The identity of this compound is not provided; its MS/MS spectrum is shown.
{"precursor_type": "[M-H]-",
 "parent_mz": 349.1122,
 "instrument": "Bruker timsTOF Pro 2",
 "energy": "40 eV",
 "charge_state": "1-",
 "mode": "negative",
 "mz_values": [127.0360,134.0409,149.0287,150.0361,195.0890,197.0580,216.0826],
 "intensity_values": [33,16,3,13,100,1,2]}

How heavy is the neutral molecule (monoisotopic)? 350.1190
Molecular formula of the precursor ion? C16H15F2N4O3-
List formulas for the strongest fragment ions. 195.0890 C8H11N4O2-; 150.0361 C8H5FNO-; 134.0409 C8H5FN-; 127.0360 C7H5F2-
Write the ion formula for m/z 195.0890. C8H11N4O2-
m/z 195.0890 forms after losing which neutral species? C8H4F2O
Candidate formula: C16H16F2N4O3
IHD? 10
Groups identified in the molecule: amide; aniline nitrogen; benzene ring; pyrrolidine; aryl fluoride
What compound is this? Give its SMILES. Nc1nnc(C23COCC2CN(C(=O)Cc2c(F)cccc2F)C3)o1
